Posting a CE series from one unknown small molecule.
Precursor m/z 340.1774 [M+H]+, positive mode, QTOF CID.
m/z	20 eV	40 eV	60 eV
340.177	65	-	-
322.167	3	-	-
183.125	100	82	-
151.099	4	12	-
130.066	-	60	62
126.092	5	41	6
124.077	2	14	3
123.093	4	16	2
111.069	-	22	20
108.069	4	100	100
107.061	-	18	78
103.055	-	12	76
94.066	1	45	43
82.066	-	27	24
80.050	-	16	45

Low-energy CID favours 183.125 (C8H15N4O+), whereas high-energy CID favours 108.069 (C6H8N2+).
Give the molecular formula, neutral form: C18H21N5O2. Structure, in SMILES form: COC1CN(C(=O)CCc2ccc(C#N)cc2)CC1c1cn(C)nn1.
